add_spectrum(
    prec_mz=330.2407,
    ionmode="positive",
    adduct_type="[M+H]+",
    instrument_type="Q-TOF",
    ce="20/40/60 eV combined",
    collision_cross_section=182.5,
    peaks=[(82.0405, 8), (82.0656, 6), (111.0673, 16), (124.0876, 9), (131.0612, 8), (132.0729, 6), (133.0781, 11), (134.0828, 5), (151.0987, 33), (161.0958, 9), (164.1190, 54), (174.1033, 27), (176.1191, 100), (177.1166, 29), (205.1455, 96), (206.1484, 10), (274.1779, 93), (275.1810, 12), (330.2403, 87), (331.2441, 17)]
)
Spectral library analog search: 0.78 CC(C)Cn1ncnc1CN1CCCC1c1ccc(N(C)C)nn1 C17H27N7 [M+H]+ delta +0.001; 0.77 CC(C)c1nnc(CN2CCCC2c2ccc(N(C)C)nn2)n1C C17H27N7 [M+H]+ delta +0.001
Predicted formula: C17H27N7
Identify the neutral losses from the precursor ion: C4H8 (butene) to 274.1779
Annotated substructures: tertiary amine, pyrrolidine
Structure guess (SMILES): CN(C)c1ccc(C2CCCN2Cc2ncnn2C(C)(C)C)nn1
